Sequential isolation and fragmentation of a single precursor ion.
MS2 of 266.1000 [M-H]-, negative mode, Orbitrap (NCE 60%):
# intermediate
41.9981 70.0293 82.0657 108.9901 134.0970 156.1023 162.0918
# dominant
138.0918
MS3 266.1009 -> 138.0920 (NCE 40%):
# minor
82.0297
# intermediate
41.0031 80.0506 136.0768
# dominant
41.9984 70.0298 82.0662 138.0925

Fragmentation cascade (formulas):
C11H15F3NO3- -(C3H3F3O2)-> C8H12NO-
Question: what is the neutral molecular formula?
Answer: C11H16F3NO3
Question: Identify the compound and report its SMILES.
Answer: O=C(O)CCC1CCCN(C(=O)CC(F)(F)F)C1
